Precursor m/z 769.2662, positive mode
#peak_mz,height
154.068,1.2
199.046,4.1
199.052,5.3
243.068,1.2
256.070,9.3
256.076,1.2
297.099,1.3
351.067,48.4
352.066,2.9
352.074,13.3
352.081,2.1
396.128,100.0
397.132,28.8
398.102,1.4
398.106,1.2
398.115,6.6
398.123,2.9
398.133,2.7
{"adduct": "[2M+Na]+", "formula": "C18H20FN5OS", "precursor_ion": "C36H40F2N10NaO2S2+", "smiles": "c1(C(CNC(=O)c2nc(C)n(-c3ccc(F)cc3)n2)N(C)C)cccs1", "instrument": "Bruker timsTOF Pro 2", "collision_energy": "60 eV", "ccs": "287.1"}
